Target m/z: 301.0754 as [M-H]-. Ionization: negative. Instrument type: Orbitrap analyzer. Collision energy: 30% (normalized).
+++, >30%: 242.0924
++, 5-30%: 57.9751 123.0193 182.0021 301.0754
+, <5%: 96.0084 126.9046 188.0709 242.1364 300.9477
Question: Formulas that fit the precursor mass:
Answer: C11H12F2N4O4 (+0.1 ppm), C14H14N4O2S (-3.5 ppm), C8H19ClN4O4S (+3.7 ppm); 24 CHNOPSFCl formulas within 5 ppm
Question: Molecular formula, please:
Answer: C14H14N4O2S
Question: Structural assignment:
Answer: Cc1ccc(N2CC(C(=O)Nc3nncs3)CC2=O)cc1
